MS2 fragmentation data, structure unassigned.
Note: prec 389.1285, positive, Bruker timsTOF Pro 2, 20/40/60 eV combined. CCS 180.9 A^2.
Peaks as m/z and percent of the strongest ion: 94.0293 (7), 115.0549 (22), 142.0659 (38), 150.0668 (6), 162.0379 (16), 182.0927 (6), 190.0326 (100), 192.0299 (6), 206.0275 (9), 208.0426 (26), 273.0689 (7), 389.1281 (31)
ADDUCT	[M+H]+
NEUTRAL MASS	388.1205
PRECURSOR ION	C18H21N4O4S+
FRAGMENTS	208.0426 C10H10NO2S+, 190.0326 C10H8NOS+, 142.0659 C10H8N+
FORMULA	C18H20N4O4S
RDBE	11
GROUPS	methoxy, sulfonamide, benzene ring, pyridine, pyrrolidine
SMILES	c1c(C)cnc2c(S(=O)(=O)N3CC(OC)CC3c3nc(C)no3)cccc12
